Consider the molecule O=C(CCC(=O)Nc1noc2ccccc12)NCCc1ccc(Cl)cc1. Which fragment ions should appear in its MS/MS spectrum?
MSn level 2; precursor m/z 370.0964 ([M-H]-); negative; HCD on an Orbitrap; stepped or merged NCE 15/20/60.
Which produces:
# strong
236.0475 [C12H11ClNO2-], 133.0398
# medium
98.0240
# weak
70.0291, 41.9979 [CNO-]
